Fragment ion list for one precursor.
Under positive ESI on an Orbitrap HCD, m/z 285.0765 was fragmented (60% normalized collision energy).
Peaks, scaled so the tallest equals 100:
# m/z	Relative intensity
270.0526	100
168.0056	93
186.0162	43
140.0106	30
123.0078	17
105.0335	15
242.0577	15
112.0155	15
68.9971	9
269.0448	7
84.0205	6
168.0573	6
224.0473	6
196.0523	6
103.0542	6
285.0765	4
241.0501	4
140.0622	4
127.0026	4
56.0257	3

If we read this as [M+H]+, the neutral should be 285.0765 - 1.0073 = 284.0692 Da.
My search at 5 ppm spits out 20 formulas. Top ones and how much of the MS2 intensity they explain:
C8H14ClFN4O4 +1.6 ppm, 74%
C7H14FN4O5P +2.2 ppm, 79%
C16H12O5 +2.6 ppm, 89%
C14H14F2O2S +3.4 ppm, 87%
Parsimony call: C16H12O5 (+2.6 ppm, RDBE 11) beats C14H14F2O2S, which covers the fragments equally but needs more heteroatom kinds.
Peak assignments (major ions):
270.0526 C15H10O5+, loss of a methyl radical (CH3)
269.0448 C15H9O5+, loss of CH4
242.0577 C14H10O4+, loss of C2H3O
241.0501 C14H9O4+, loss of C2H4O
224.0473 C14H8O3+, loss of C2H5O2
The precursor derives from Negletein (C16H12O5), SMILES COc1cc2oc(-c3ccccc3)cc(=O)c2c(O)c1O.
Literature-reported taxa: Desmos cochinchinensis, Desmos dumosus and 1 more
